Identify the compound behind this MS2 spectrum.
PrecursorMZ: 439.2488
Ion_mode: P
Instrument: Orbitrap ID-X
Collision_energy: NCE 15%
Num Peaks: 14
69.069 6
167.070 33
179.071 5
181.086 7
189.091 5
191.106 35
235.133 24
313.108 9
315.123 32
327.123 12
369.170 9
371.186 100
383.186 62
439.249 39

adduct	[M+H]+
neutral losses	C4H8 (butene) to 383.186, C5H8 (isoprene (C5H8)) to 371.186
formula	C27H34O5
smiles	COc1cc2c(c(OC)c1CC=C(C)C)CC(c1ccc(O)c(CC=C(C)C)c1O)CO2
name	Licorisoflavan A
main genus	Glycyrrhiza
